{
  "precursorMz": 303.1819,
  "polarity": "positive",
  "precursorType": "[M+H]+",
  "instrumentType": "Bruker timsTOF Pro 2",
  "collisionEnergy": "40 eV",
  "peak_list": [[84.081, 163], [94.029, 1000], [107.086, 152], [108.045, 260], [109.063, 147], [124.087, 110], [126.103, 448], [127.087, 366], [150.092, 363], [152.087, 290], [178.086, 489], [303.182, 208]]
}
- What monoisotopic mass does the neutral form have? 302.1743
- Elemental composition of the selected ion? C16H23N4O2+
- Annotate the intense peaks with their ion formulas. 178.086 C10H12NO2+, 150.092 C9H12NO+, 126.103 C6H12N3+, 108.045 C6H6NO+, 94.029 C5H4NO+
- m/z 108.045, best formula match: C6H6NO+
- Anyone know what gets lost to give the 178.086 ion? C6H11N3
- Chemical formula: C16H22N4O2
- Index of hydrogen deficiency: 8
- What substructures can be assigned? amide, phenol, pyridine, pyrazole
- What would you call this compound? 2-hydroxy-6-(2-methylpropyl)-N-(1,3,4-trimethyl-1H-pyrazol-5-yl)pyridine-4-carboxamide
- Structure, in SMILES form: Cc1nn(C)c(NC(=O)c2cc(O)nc(CC(C)C)c2)c1C
